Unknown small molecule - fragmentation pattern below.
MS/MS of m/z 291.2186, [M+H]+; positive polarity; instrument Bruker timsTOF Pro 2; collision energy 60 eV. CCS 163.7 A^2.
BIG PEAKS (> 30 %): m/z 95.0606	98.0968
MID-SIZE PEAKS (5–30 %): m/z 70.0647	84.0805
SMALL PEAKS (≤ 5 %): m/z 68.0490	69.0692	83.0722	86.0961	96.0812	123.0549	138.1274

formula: C16H26N4O
groups: amide; tertiary amine; piperidine; pyrrolidine; pyrazole
smiles: Cn1cc(CC(=O)N2CCC(CN3CCCCC3)C2)cn1
